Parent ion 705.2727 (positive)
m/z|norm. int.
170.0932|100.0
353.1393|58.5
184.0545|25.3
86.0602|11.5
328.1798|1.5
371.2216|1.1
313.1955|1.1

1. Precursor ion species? [2M+H]+
2. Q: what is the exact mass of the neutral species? 352.1318
3. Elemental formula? C14H20N6O3S
4. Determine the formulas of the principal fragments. 184.0545 C7H10N3OS+, 86.0602 C4H8NO+
5. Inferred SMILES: Cc1noc(C2CC(O)CN2C(=O)Nc2nnc(C(C)(C)C)s2)n1
6. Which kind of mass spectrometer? Bruker timsTOF Pro 2
7. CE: 40 eV
8. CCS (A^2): 257.0
